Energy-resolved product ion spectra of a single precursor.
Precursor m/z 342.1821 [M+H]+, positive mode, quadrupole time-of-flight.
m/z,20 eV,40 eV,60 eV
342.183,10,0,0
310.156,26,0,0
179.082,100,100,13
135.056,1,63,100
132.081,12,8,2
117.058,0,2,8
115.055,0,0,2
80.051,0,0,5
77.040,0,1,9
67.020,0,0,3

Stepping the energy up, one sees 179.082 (C9H11N2O2+) lose its lead to 135.056 (C7H7N2O+).
Question: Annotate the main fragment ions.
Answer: 310.156 C18H20N3O2+, 179.082 C9H11N2O2+, 135.056 C7H7N2O+, 132.081 C9H10N+
Question: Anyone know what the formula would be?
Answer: C19H23N3O3
Question: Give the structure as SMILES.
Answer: COC1(c2ccccc2)CN(C(=O)c2n[nH]c3c2CC(C)OC3C)C1
